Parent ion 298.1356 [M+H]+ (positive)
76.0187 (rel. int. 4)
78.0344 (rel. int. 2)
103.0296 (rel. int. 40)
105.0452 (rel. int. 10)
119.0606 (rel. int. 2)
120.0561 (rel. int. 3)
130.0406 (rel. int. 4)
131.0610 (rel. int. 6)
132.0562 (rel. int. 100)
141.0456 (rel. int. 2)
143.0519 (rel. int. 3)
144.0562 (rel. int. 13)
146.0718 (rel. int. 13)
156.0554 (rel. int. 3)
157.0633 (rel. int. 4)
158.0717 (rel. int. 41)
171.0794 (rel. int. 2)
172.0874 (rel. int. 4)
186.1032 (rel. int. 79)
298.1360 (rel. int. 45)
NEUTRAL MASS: 297.1277
FORMULA: C17H16FN3O
PRECURSOR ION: C17H17FN3O+
GROUPS: nitrile; benzene ring; pyridine; piperidine; aryl fluoride
SMILES: N#Cc1ccc(N2CCC(Oc3ccc(F)cc3)CC2)nc1
INSTRUMENT: Bruker timsTOF Pro 2
COLLISION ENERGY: 20/40/60 eV combined
CCS: 176.7
